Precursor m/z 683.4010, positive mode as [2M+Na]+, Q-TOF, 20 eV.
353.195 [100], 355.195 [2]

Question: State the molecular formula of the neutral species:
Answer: C18H26N4O2
Question: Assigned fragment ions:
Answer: 353.195 C18H26N4NaO2+
